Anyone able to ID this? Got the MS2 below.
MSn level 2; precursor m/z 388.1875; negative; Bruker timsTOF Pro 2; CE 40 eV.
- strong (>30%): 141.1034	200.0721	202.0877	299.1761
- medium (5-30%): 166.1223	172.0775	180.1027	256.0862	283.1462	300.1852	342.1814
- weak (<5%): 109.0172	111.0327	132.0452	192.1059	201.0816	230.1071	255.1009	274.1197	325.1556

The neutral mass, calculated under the [M+HCOO]- assumption, is 388.1875 - 44.9982 = 343.1893 Da.
Accurate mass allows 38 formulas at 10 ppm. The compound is C19H25N3O3 (-0.9 ppm, 9 rings plus double bonds).
Explained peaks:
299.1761 C18H23N2O2-, loss of C2H3NO3
202.0877 C12H12NO2-, loss of C8H14N2O3
200.0721 C12H10NO2-, loss of C8H16N2O3
172.0775 C11H10NO-, loss of C9H16N2O4
141.1034 C7H13N2O-, loss of C13H13NO4
Fragment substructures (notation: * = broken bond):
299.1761 *CN(C(=O)C1CC(=O)N(Cc2ccccc2)C1)C1CCCC1
202.0877 *C(=O)C1CC(=O)N(Cc2ccccc2)C1
200.0721 *C(=O)C1CC(=O)N(Cc2ccccc2)C1
172.0775 *C1CC(=O)N(Cc2ccccc2)C1
Spectrum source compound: NC(=O)CN(C(=O)C1CC(=O)N(Cc2ccccc2)C1)C1CCCC1, C19H25N3O3.
